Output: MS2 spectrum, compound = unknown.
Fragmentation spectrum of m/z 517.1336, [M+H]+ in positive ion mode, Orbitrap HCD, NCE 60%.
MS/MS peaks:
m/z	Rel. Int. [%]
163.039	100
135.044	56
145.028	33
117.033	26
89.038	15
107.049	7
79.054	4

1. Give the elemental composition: C25H24O12
2. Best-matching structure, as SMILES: O=C(C=Cc1ccc(O)c(O)c1)OC1CC(O)(C(=O)O)CC(O)C1OC(=O)C=Cc1ccc(O)c(O)c1
